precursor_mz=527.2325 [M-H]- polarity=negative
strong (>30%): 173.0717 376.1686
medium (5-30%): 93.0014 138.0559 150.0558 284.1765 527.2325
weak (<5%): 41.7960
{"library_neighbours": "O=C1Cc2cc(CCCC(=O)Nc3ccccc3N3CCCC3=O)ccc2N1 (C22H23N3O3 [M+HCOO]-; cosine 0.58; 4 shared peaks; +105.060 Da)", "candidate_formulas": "C27H36N4O5S (-1.6 ppm), C32H42Cl2S (+2.6 ppm), C23H32N10O3S (+3.4 ppm), C15H39F2N8O6PS (-4.0 ppm), C19H40F3N2O9P (-4.9 ppm); 171 CHNOPSFCl formulas within 5 ppm", "formula": "C27H36N4O5S", "fragments": "376.1686 C19H26N3O3S-, 173.0717 C10H9N2O-, 138.0559 C7H8NO2-", "class": "Indoles and derivatives / Indolecarboxylic acids and derivatives", "smiles": "CCS(=O)(=O)N1CCC(C(C)n2c(C)c(C(=O)NCc3c(OC)cc(C)[nH]c3=O)c3ccccc32)CC1", "instrument": "Orbitrap ID-X", "collision_energy": "30% (normalized)"}
